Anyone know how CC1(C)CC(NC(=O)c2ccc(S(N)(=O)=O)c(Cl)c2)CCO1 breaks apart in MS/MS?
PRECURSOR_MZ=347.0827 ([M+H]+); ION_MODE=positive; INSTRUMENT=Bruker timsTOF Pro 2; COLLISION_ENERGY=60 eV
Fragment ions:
90.0344 ... 20 / 93.0705 ... 6 "C7H9+" / 95.0865 ... 37 "C7H11+" / 99.0004 ... 53 / 108.9848 ... 71 / 111.0007 ... 18 / 126.0119 ... 18 "C6H5ClN+" / 126.9955 ... 46 / 142.0061 ... 7 / 142.9903 ... 9 / 154.0065 ... 51 "C7H5ClNO+" / 154.9904 ... 100 / 155.0044 ... 13 / 172.9459 ... 28 "C6H2ClO2S+" / 217.9681 ... 39 "C7H5ClNO3S+"
